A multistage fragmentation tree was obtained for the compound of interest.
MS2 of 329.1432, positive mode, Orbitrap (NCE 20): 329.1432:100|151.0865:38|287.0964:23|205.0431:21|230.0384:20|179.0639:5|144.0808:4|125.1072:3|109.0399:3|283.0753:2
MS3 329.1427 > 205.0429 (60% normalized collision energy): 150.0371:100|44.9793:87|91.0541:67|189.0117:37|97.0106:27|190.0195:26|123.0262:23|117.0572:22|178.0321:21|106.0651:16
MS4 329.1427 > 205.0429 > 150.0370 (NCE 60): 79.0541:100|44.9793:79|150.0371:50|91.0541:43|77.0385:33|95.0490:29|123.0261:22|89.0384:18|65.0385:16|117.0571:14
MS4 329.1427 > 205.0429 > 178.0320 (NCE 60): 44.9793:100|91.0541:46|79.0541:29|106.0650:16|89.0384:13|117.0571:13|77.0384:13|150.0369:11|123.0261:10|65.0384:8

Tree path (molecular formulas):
C17H21N4OS+ -(C7H12N2)-> C10H9N2OS+ -(C2HNO)-> C8H8NS+
C17H21N4OS+ -(C7H12N2)-> C10H9N2OS+ -(CHN)-> C9H8NOS+
ADDUCT: [M+H]+
FORMULA: C17H20N4OS
SMILES: Cc1cc(C(=O)Nc2nc3c(C)ccc(C)c3s2)n(C(C)C)n1
